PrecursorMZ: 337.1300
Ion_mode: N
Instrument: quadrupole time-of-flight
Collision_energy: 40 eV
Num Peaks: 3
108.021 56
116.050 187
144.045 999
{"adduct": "[M-H]-", "formula": "C18H18N4O3", "smiles": "O=C(Nc1cnn(CC2CCCO2)c1)c1cc(O)nc2ccccc12"}
